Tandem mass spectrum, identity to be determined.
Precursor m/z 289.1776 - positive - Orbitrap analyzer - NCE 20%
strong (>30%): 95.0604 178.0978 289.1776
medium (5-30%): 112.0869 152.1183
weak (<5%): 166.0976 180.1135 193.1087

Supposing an [M+H]+ ion, M works out to 289.1776 - 1.0073 = 288.1703 Da.
Against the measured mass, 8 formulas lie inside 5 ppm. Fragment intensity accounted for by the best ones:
C14H20N6O +1.6 ppm, 100%
C11H21FN6O2 -2.4 ppm, 42%
C14H28N2S2 +3.2 ppm, 24%
C12H25N4O2P -4.1 ppm, 42%
C13H25ClN4O -4.7 ppm, 41%
C14H20N6O explains the most fragment signal, so it is taken as the formula (+1.6 ppm, 8 rings plus double bonds).
Observed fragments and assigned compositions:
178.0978 C9H12N3O+, loss of C5H9N3
152.1183 C8H14N3+, loss of C6H7N3O
112.0869 C5H10N3+, loss of C9H11N3O
95.0604 C5H7N2+, loss of C9H14N4O
Proposed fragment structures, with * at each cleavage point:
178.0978 *C(=O)Nc1cnc(C(C)(C)C)nc1
152.1183 *Nc1cnc(C(C)(C)C)nc1
112.0869 *NCc1cnn(C)c1
95.0604 *Cc1cnn(C)c1
Final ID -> Cn1cc(CNC(=O)Nc2cnc(C(C)(C)C)nc2)cn1 | C14H20N6O
